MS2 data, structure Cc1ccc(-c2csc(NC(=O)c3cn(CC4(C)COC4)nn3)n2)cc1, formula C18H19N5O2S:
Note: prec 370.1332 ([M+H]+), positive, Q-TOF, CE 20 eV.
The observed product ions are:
#Product m/z|rel_int|label
370.134|67|C18H20N5O2S+
342.128|100|
314.133|13|
312.118|42|
284.122|10|
272.086|9|
270.070|15|
244.092|5|
243.059|12|
231.060|20|
217.044|14|C11H9N2OS+
203.065|7|
191.065|16|C10H11N2S+
179.083|5|
164.054|10|
114.092|17|
